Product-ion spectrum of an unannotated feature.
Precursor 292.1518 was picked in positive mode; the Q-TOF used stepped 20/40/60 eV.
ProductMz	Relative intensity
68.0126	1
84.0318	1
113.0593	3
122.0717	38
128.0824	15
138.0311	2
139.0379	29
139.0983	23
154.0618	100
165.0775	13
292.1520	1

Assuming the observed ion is [M+H]+, M is 292.1518 - 1.0073 = 291.1445 Da.
Formula: C12H17N7O2, +0.5 ppm, RDBE 8 (one of 21 candidates at 10 ppm).
Fragments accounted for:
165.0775 C7H9N4O+, loss of C5H9N3O
154.0618 C6H8N3O2+, loss of C6H10N4
139.0983 C6H11N4+, loss of C6H7N3O2
128.0824 C5H10N3O+, loss of C7H8N4O
122.0717 C6H8N3+, loss of C6H10N4O2
Cleavage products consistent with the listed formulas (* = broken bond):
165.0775 *C(=O)NC1CCCn2ncnc21
154.0618 *C(=O)Nc1cc(OC)nn1C
139.0983 *NC1CCCn2ncnc21
128.0824 *Nc1cc(OC)nn1C
All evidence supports C12H17N7O2 with the connectivity COc1cc(NC(=O)NC2CCCn3ncnc32)n(C)n1.
